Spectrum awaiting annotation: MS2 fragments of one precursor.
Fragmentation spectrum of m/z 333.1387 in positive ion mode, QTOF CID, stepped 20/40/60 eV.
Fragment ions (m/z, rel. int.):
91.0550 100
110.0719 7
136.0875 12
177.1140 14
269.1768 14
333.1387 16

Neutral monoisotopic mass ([M+H]+): 333.1387 - 1.0073 = 332.1314 Da
Against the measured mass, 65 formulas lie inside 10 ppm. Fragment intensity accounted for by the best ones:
C13H21FN4O3S -1.3 ppm, 100%
C16H20N4O2S +2.2 ppm, 100%
C14H25N2O3PS -2.8 ppm, 100%
C15H24O6S +6.2 ppm, 100%
While C16H20N4O2S and C15H24O6S explain an equal share of the peaks, the assignment goes to C16H20N4O2S (+2.2 ppm, RDBE 9).
What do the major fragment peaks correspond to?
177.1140 C9H13N4+, loss of C7H8O2S
136.0875 C7H10N3+, loss of C9H11NO2S
110.0719 C5H8N3+, loss of C11H13NO2S
91.0550 C7H7+, loss of C9H14N4O2S; benzyl/tropylium
Verdict: Cc1ccnc(N2CCN(S(=O)(=O)Cc3ccccc3)CC2)n1 (formula C16H20N4O2S).
